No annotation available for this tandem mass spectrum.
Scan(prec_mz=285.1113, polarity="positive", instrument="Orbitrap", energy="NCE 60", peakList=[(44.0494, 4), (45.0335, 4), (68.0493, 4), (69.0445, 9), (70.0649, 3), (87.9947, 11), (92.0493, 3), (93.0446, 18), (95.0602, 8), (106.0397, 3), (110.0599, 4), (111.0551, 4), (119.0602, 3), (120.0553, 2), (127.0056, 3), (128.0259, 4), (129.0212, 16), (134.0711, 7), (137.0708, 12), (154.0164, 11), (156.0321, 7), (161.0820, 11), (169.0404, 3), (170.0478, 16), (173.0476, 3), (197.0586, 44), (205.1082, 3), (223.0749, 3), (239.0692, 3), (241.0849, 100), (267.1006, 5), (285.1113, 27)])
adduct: [M+H]+
formula: C12H17ClN4O2
groups: aniline nitrogen, morpholine, pyrimidine, aryl chloride
smiles: N1(c2cc(Cl)nc(N3CCOCC3)n2)CCOCC1
